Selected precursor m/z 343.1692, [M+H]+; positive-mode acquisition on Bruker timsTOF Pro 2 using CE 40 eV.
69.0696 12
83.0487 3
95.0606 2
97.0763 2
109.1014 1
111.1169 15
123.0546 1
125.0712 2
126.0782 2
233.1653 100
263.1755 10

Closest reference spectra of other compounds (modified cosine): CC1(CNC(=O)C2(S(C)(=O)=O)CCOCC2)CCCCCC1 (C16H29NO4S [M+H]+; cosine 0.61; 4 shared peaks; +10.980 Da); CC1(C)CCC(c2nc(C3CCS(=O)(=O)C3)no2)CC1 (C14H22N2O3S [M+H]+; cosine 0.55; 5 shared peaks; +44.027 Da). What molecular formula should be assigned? C16H26N2O4S. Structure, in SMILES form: CC1(C)CCC(c2nc(C3(S(C)(=O)=O)CCOCC3)no2)CC1.
